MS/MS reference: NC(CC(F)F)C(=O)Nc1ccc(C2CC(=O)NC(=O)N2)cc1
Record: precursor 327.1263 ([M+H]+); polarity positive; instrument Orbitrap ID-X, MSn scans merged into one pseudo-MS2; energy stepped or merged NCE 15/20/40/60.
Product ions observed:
Dominant, above 30% of base peak	94.0461 [C3H6F2N+]; 146.0599 [C9H8NO+]
Intermediate, 5-30%	42.0338 [C2H4N+]; 48.0243; 74.0399 [C3H5FN+]; 91.0542 [C7H7+]; 117.0572; 118.0650 [C8H8N+]; 206.0925 [C10H12N3O2+]; 267.0941 [C13H13F2N2O2+]; 327.1263 [C14H17F2N4O3+]
Minor, below 5%	65.0385
